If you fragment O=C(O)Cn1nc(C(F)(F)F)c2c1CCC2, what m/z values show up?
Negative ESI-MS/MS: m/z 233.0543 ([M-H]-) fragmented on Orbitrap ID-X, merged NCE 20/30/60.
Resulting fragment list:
169.058: 100 [C8H7F2N2-]; 149.052: 50 [C8H6FN2-]; 68.995: 43 [CF3-]; 233.054: 15 [C9H8F3N2O2-]; 161.033: 10 [C6H4F3N2-]; 187.049: 9 [C8H6F3N2-]; 129.045: 7 [C8H5N2-]; 171.042: 5; 90.034: 4 [C6H4N-]; 119.061: 3 [C7H7N2-]; 147.056: 3 [C8H7N2O-]
